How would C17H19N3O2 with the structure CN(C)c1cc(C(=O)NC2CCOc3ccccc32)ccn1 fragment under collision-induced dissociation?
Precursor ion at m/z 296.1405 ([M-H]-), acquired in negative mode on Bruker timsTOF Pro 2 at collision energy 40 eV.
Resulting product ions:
mass_to_charge = np.array([268.108, 118.030, 224.060, 268.117, 224.054, 241.098, 223.050])
i = np.array([100, 97, 58, 29, 22, 19, 19])
Collision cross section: 177.0
